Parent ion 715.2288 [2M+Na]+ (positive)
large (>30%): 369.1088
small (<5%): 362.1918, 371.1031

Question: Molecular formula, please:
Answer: C17H19ClN4O2
Question: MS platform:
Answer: Bruker timsTOF Pro 2
Question: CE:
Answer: 20 eV
Question: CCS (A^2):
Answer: 262.1
